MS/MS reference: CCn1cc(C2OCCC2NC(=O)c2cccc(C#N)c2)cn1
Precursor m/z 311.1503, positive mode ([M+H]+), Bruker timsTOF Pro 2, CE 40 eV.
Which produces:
Tall | 130.0292 [C8H4NO+]
Medium | 102.0341 [C7H4N+] 109.0763 [C6H9N2+]
Short | 81.0443 [C4H5N2+] 97.0763 [C5H9N2+] 119.0608 [C7H7N2+] 137.0717 [C7H9N2O+] 137.1078 [C8H13N2+] 147.0918 [C9H11N2+] 181.1215
